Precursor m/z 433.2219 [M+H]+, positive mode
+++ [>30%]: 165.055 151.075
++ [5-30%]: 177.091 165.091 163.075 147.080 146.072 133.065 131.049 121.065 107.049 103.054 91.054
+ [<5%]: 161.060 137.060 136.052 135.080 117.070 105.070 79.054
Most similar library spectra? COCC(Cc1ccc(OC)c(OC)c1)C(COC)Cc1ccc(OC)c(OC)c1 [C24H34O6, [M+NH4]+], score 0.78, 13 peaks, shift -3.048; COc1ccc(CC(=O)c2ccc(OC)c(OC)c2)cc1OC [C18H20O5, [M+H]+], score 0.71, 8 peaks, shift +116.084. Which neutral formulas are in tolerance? C24H32O7 (-0.4 ppm), C18H39ClFN2O2PS (+0.9 ppm), C19H29N8O2P (-1.1 ppm); 62 CHNOPSFCl formulas within 5 ppm. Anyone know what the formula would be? C24H32O7. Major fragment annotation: 177.091 C11H13O2+, 165.055 C9H9O3+, 151.075 C9H11O2+. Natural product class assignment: Shikimates and Phenylpropanoids; Lignans; Dibenzylbutane lignans. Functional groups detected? methoxy; benzene ring. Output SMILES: COCC(Cc1ccc(OC)c(OC)c1)C(COC)Cc1cc(OC)c2c(c1)OCO2. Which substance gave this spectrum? Niranthin. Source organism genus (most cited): Phyllanthus. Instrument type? Orbitrap ID-X. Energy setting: 60% (normalized).
